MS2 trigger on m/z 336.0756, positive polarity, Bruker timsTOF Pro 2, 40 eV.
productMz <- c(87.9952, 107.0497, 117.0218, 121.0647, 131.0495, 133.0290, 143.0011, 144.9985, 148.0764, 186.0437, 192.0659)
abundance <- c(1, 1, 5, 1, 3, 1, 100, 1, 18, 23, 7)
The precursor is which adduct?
[M+H]+
Provide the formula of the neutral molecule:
C15H14ClN3O4
Substance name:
4-(4-chloro-1-methyl-1H-pyrazole-5-carbonyl)-2,3,4,5-tetrahydro-1,4-benzoxazepine-5-carboxylic acid
Structure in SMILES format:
Cn1ncc(Cl)c1C(=O)N1CCOc2ccccc2C1C(=O)O
